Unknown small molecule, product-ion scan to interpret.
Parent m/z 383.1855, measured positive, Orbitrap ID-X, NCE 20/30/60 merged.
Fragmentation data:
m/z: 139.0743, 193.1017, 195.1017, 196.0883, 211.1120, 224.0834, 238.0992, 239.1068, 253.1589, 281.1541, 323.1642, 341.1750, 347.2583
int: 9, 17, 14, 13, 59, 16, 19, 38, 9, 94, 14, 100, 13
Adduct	[M+H-2H2O]+
Formula	C23H30O7
Smiles	C(C)(C)c1cc(O)c2c(c1)C(O)C(OC(C)=O)C1C(C)(C(=O)OC)CCC(=O)C21C
